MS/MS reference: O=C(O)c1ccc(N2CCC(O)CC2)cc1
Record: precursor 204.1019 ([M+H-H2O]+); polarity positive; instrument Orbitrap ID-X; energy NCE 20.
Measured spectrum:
strong (>30%): 204.1019 [C12H14NO2+]
medium (5-30%): 55.0539 [C4H7+] 85.0643 [C5H9O+] 158.0963 [C11H12N+] 160.0755 [C10H10NO+] 176.0707 [C10H10NO2+]
weak (<5%): 44.0493 [C2H6N+] 67.0539 [C5H7+] 150.0546 [C8H8NO2+] 158.0600 [C10H8NO+]
